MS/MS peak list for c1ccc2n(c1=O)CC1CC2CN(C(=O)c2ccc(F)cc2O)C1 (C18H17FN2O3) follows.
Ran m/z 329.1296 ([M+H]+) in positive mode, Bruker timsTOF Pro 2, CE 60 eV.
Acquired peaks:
83.0292;17 = C5H4F+
111.0242;14 = C6H4FO+
120.0816;7
133.0525;11 = C8H7NO+
139.0194;50 = C7H4FO2+
148.0760;100 = C9H10NO+
162.0908;8 = C10H12NO+
191.1179;21 = C11H15N2O+
